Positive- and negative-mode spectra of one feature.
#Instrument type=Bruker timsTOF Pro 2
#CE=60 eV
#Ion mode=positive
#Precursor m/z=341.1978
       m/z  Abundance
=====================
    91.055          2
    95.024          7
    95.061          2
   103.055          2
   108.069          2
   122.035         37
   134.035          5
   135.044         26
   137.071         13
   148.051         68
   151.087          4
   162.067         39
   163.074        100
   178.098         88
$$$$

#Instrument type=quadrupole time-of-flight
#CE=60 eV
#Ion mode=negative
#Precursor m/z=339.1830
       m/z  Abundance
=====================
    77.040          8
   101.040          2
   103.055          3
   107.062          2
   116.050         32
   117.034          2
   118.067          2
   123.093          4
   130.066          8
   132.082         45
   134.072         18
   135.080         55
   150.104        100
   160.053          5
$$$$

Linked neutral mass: 340.1905 from 341.1978 as [M+H]+, 340.1903 from 339.1830 as [M-H]-
{"formula": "C19H24N4O2", "fragments": "from the [M-H]- precursor, 150.104 C8H12N3-, 135.080 C9H11O-, 134.072 C7H8N3-, 132.082 C9H10N-, 116.050 C8H6N-", "smiles": "CC(C)(C)c1ncc(NC(=O)N2CCOC(c3ccccc3)C2)cn1"}
